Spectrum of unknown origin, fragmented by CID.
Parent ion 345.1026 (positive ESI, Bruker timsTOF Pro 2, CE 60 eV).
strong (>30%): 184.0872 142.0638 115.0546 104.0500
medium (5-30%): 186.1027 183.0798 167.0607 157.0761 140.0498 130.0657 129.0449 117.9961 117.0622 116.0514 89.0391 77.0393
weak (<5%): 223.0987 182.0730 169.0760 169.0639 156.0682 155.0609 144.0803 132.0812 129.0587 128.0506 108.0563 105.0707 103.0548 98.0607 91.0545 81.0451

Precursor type [M+H]+; M(neutral) = 345.1026 - 1.0073 = 344.0953 Da.
Elemental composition C16H16N4O3S (+2.9 ppm, RDBE 11), picked from 95 formulas within 10 ppm.
Which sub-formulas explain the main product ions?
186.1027 C11H12N3+, loss of C5H5NO3S
184.0872 C11H10N3+, loss of C5H7NO3S
167.0607 C11H7N2+, loss of C5H10N2O3S
157.0761 C10H9N2+, loss of C6H8N2O3S
140.0498 C10H6N+, loss of C6H11N3O3S
117.9961 C3H4NO2S+, loss of C13H13N3O
77.0393 C6H5+, loss of C10H12N4O3S; phenyl
Substructures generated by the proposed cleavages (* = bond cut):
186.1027 *Nc1ncc(C)c(-c2ccccc2)n1
184.0872 *Nc1ncc(C)c(-c2ccccc2)n1
167.0607 *c1ncc(C)c(-c2ccccc2)n1
157.0761 *c1ncc(*)c(-c2ccccc2)n1
The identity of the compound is Cc1cnc(NS(=O)(=O)c2c(C)noc2C)nc1-c1ccccc1, formula C16H16N4O3S.
